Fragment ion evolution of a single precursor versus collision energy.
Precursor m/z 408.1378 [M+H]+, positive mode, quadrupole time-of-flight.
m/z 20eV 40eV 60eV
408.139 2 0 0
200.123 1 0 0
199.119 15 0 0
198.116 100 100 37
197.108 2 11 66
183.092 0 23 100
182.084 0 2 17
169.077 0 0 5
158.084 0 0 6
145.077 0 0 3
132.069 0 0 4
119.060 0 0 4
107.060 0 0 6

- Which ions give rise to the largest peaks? 197.108 C13H13N2+; 183.092 C12H11N2+
- Elemental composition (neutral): C22H21N3O3S
- What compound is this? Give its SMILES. Cc1ccc(Nc2ccccc2NS(=O)(=O)c2ccc3c(c2)CCC(=O)N3)cc1
